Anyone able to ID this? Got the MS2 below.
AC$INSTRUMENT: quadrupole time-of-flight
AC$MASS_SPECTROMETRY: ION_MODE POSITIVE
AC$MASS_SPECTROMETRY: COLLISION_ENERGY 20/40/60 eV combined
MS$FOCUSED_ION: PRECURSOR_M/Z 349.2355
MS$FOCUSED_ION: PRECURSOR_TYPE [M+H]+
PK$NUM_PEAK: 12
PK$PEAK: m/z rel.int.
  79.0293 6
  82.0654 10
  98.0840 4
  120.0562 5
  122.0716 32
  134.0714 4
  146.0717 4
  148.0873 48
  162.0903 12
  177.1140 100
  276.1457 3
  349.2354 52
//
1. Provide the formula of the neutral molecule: C17H28N6O2
2. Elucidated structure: CN(CC(=O)NC(C)(C)C)C(=O)CN1CCN(c2cnccn2)CC1
